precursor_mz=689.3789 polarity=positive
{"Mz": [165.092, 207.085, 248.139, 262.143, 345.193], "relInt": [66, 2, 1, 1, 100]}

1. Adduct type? [2M+H]+
2. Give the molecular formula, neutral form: C18H24N4O3
3. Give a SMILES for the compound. Cc1oc(C(C)(C)C)cc1C(=O)N1CCC(C(=O)Nc2cn[nH]c2)C1
4. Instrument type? Bruker timsTOF Pro 2
5. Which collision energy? stepped 20/40/60 eV
6. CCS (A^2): 270.7
